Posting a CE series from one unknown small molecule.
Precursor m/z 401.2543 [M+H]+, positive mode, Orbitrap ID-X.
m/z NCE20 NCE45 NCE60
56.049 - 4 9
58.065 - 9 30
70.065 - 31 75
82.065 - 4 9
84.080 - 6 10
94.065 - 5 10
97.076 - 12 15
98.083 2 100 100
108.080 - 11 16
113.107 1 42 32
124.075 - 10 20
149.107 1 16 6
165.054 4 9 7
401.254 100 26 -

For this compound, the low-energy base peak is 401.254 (C22H33N4O3+) and the high-energy base peak is 98.083 (C5H10N2+).
Formula	C22H32N4O3
Smiles	CN1CCN(CC#CCOC2CCN(C(=O)c3noc4c3CCCC4)CC2)CC1
